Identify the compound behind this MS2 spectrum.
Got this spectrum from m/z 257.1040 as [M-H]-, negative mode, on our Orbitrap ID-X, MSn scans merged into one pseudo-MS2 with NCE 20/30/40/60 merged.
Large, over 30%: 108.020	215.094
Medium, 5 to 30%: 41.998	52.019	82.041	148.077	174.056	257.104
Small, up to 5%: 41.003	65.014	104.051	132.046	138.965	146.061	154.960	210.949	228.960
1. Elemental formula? C13H14N4O2
2. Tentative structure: CC(=O)NC(C(=O)Nc1ccn[nH]1)c1ccccc1
